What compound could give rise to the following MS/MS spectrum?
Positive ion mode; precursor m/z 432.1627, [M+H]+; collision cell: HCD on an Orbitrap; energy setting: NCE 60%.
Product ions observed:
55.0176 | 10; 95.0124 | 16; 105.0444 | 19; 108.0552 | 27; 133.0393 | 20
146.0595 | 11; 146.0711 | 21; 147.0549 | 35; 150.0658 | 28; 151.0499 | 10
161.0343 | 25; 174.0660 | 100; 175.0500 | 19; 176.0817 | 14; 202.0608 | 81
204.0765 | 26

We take [M+H]+, so the intact neutral weighs 432.1627 - 1.0073 = 431.1554 Da.
80 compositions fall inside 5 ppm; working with C21H20F3N5O2 (-3.4 ppm; RDBE 13).
Peak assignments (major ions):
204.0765 C10H10N3O2+, loss of C11H11F3N2
202.0608 C10H8N3O2+, loss of C11H13F3N2
174.0660 C9H8N3O+, loss of C12H13F3N2O
161.0343 C8H5N2O2+, loss of C13H16F3N3
147.0549 C8H7N2O+, loss of C13H14F3N3O
146.0711 C8H8N3+, loss of C13H13F3N2O2
133.0393 C7H5N2O+, loss of C14H16F3N3O
These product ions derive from Cn1cc(-n2cc(C(=O)N3CCN(c4cccc(C(F)(F)F)c4)CC3)ccc2=O)cn1, molecular formula C21H20F3N5O2.
